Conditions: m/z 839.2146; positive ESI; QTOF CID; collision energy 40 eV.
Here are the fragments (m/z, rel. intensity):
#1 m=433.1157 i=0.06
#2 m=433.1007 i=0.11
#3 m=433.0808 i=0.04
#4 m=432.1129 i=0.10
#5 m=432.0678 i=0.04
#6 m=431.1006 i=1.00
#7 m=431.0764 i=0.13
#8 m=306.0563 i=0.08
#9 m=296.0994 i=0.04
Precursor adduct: [2M+Na]+. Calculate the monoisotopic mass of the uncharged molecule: 408.1121. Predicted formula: C22H17FN2O5. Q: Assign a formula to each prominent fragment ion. 306.0563 C18H9FNO3+. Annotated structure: O=C(OCCN1C(=O)CCC1=O)c1ccccc1-c1ncc(-c2ccc(F)cc2)o1.
